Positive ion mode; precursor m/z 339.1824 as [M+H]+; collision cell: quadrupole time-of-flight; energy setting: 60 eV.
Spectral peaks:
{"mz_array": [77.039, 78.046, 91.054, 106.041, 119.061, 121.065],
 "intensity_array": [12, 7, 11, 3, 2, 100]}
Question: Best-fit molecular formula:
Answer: C19H22N4O2
Question: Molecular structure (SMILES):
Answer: COc1ccc(CNC(=O)NCCCn2cnc3ccccc32)cc1
